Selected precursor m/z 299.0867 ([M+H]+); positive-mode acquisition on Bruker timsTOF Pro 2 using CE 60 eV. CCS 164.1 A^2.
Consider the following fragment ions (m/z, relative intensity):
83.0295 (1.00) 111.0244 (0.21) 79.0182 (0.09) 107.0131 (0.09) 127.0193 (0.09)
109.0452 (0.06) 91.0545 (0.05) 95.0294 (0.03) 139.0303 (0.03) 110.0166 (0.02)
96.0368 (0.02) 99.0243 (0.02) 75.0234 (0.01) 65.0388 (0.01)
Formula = C13H15FN2O3S
Smiles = CCOc1cc(S(=O)(=O)n2nc(C)cc2C)ccc1F
